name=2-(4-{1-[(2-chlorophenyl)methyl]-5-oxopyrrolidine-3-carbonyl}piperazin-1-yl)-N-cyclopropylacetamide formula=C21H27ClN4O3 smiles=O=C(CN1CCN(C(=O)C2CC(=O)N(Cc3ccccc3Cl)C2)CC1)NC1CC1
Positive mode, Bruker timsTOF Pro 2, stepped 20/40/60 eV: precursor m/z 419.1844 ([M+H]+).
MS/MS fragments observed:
98.084 6 C5H10N2+
99.092 45 C5H11N2+
125.016 100 C7H6Cl+
126.056 5 C6H8NO2+
127.087 33 C6H11N2O+
153.103 7 C8H13N2O+
154.042 11 C8H9ClN+
181.097 14 C9H13N2O2+
184.145 10 C9H18N3O+
209.116 5
234.031 10 C12H9ClNO2+
266.150 35 C13H20N3O3+
334.131 20 C17H21ClN3O2+
419.185 77 C21H28ClN4O3+
